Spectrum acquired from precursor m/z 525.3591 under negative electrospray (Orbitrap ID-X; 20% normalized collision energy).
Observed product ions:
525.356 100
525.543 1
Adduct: [M-H]-
Neutral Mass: 526.3658
Formula: C33H50O5
